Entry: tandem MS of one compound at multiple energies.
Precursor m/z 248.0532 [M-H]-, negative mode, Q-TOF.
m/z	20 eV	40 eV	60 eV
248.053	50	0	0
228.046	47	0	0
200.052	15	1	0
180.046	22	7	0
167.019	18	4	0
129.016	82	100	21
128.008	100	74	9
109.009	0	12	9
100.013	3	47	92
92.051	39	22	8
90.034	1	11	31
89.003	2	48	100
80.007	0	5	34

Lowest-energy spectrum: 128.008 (C6H2F2O-) on top. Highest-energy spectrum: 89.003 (C6HO-) on top.
Question: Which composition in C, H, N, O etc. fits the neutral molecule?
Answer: C13H9F2NO2
Question: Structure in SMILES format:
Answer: C#CCN(CC#C)C(=O)c1c(O)cc(F)cc1F
